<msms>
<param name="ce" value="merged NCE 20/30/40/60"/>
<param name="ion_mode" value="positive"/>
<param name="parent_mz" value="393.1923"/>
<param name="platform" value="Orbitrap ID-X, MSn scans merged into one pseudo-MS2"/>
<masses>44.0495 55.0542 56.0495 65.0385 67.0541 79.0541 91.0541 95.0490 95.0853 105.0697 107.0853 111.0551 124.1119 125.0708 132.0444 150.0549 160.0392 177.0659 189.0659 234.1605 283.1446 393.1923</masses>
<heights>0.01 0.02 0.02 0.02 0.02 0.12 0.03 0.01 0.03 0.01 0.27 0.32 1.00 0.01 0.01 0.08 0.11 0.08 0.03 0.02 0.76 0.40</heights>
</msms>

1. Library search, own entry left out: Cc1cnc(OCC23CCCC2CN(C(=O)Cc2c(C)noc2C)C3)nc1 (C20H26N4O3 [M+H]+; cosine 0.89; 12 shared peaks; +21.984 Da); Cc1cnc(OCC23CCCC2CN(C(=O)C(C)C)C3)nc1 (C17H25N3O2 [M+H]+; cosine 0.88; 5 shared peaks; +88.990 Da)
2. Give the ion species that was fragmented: [M+H]+
3. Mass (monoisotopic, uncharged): 392.1848
4. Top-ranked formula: C22H24N4O3
5. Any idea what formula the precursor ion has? C22H25N4O3+
6. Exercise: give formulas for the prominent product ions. 283.1446 C17H19N2O2+; 177.0659 C9H9N2O2+; 160.0392 C9H6NO2+; 124.1119 C8H14N+; 111.0551 C5H7N2O+; 107.0853 C8H11+; 79.0541 C6H7+
7. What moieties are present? amide, benzene ring, pyrrolidine, pyrimidine
8. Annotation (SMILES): c1cccc2onc(CC(=O)N3CC4CCCC4(COc4ncc(C)cn4)C3)c12
